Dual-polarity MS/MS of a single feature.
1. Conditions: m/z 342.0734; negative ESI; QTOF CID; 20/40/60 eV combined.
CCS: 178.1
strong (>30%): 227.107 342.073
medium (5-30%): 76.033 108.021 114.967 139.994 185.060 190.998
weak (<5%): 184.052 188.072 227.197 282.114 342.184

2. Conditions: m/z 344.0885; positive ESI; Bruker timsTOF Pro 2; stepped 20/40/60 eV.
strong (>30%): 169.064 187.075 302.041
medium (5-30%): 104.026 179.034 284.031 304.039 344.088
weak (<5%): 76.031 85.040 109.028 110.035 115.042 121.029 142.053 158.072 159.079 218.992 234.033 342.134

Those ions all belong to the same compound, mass 343.0807 from 342.0734 as [M-H]-; 343.0812 from 344.0885 as [M+H]+.
Write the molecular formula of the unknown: C14H15F2N3O3S
Major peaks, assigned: from the [M+H]+ precursor, 302.041 C11H10F2N3O3S+; 284.031 C11H8F2N3O2S+; 234.033 C10H8N3O2S+; 218.992 C8H5F2O3S+; 110.035 C4H4N3O+
Putative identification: 4-difluoromethanesulfonyl-N-[1-(propan-2-yl)-1H-pyrazol-5-yl]benzamide
Structure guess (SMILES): CC(C)n1nccc1NC(=O)c1ccc(S(=O)(=O)C(F)F)cc1
